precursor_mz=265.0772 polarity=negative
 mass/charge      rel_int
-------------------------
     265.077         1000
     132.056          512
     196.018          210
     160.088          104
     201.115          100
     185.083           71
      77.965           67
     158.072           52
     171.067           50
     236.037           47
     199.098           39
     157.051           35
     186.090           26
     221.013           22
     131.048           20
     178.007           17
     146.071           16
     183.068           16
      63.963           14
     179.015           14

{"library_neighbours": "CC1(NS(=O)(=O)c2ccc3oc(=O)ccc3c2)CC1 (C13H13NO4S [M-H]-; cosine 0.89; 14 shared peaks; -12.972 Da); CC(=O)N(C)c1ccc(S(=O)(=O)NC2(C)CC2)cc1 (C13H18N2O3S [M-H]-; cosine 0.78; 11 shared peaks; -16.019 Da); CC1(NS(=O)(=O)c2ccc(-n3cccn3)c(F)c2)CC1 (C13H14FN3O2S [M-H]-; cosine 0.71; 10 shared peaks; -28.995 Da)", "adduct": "[M-H]-", "neutral_mass": "266.0837", "candidate_formulas": "C11H11F5N2 (+0.9 ppm), C11H14N4O2S (+2.7 ppm), C10H16ClFN2O3 (+4.2 ppm), C6H15ClN8S (+6.0 ppm), C10H16ClF5 (-6.0 ppm); 25 CHNOPSFCl formulas within 10 ppm", "formula": "C11H14N4O2S", "smiles": "Cn1ncc2cc(S(=O)(=O)NC3(C)CC3)cnc21", "instrument": "Bruker timsTOF Pro 2", "collision_energy": "20/40/60 eV combined", "ccs": "159.5"}
